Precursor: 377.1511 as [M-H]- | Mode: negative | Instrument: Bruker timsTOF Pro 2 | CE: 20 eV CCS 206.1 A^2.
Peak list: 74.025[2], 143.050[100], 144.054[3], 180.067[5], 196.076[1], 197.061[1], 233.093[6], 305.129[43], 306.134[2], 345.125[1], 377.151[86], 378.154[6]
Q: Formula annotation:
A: C22H22N2O4
Q: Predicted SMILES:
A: COC(=O)NCc1ccc(NC(=O)C(C)Oc2cccc3ccccc23)cc1
